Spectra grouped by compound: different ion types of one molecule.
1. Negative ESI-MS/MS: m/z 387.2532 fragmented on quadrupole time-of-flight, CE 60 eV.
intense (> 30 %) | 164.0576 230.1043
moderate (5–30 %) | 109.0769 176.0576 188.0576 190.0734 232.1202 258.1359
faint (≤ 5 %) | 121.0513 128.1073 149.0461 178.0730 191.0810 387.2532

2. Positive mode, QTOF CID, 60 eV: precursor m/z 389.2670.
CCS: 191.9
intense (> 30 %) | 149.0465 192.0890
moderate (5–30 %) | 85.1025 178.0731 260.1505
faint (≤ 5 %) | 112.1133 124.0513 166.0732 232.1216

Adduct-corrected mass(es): 388.2605 from 387.2532 as [M-H]-; 388.2597 from 389.2670 as [M+H]+.
1. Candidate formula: C20H32N6O2
2. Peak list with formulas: from the [M-H]- precursor, 232.1202 C11H14N5O-; 230.1043 C11H12N5O-; 190.0734 C8H8N5O-; 176.0576 C7H6N5O-; 164.0576 C6H6N5O-
3. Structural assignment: CC(NC(=O)C(C)(C)C(C)C)C1CCCN(c2nc3c(cnn3C)c(=O)[nH]2)C1
